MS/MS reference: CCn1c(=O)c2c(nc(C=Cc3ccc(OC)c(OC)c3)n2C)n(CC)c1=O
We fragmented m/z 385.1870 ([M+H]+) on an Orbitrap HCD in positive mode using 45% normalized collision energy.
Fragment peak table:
Major [> 30 %] | 97.0760,314.1499,357.1555 [C18H21N4O4+],286.1185
Moderate [5–30 %] | 190.0863,369.1555 [C19H21N4O4+],175.0755,286.1552
